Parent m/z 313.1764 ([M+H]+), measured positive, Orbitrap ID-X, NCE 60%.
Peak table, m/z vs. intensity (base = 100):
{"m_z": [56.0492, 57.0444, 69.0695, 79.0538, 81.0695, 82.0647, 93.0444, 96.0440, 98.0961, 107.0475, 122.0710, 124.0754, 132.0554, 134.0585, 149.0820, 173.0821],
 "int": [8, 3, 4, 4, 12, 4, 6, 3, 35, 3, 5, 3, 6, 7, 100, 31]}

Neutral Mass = 312.1699
Precursor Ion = C16H21N6O+
Fragments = 173.0821 C9H9N4+, 149.0820 C7H9N4+, 98.0961 C6H12N+
Formula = C16H20N6O
Rdbe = 10
Class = Organoheterocyclic compounds > Piperidines > N-acylpiperidines
Groups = amide, nitrile, piperidine, pyrimidine
Smiles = C1CC(C)C(N(C)c2ncnc3[nH]ccc23)CN1C(=O)CC#N
Name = Tofacitinib
